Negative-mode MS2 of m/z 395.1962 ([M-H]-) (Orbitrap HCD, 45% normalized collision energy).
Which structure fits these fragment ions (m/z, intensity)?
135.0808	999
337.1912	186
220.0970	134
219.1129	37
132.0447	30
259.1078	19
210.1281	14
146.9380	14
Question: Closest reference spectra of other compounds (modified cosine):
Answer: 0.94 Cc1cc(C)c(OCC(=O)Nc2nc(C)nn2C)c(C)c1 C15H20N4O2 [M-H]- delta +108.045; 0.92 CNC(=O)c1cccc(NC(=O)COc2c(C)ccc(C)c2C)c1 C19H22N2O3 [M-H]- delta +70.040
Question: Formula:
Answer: C23H28N2O4
Question: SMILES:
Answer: C(=O)(NCC1CCCO1)c1ccc(NC(=O)COc2ccccc2C(C)C)cc1
